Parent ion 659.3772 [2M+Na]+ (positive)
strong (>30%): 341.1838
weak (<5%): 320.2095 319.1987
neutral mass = 318.1943
formula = C18H26N2O3
instrument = Bruker timsTOF Pro 2
collision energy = 20/40/60 eV combined
ccs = 250.2
